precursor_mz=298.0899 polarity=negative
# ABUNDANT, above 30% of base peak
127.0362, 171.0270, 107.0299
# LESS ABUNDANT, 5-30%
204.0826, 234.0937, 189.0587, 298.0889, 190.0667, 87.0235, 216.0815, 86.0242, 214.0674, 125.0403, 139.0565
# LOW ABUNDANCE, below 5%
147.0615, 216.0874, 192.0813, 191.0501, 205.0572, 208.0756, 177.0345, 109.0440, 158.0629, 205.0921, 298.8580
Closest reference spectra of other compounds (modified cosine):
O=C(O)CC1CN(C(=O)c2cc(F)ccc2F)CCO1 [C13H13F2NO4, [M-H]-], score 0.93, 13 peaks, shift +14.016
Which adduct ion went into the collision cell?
[M-H]-
Best-fit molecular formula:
C14H15F2NO4
Which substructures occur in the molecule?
carboxylic acid; amide; benzene ring; morpholine; aryl fluoride
Title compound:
2-[4-(2,5-difluoro-4-methylbenzoyl)morpholin-2-yl]acetic acid
Deduced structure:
Cc1cc(F)c(C(=O)N2CCOC(CC(=O)O)C2)cc1F
MS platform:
Bruker timsTOF Pro 2
Collision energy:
stepped 20/40/60 eV
Collision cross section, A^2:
171.8
